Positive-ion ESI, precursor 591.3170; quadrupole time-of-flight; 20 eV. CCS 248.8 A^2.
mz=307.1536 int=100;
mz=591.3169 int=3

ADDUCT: [2M+Na]+
FORMULA: C16H20N4O
FRAGMENTS: 307.1536 C16H20N4NaO+
RDBE: 9
